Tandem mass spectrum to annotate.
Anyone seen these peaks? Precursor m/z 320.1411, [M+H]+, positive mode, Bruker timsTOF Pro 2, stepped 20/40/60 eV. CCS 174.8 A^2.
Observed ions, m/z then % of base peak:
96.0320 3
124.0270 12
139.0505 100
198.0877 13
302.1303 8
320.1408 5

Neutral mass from [M+H]+: 320.1411 - 1.0073 = 319.1338 Da.
Elemental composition C16H18FN3O3 (+1.9 ppm, RDBE 9), picked from 43 formulas within 10 ppm.
Peak-by-peak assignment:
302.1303 C16H17FN3O2+, loss of water (H2O)
198.0877 C8H12N3O3+, loss of C8H7F
139.0505 C6H7N2O2+, loss of C10H12FNO
124.0270 C5H4N2O2+, loss of C11H15FNO
It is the C16H18FN3O3 compound drawn as COc1cc(C(=O)N2CC(O)CC2c2cccc(F)c2)nn1C.
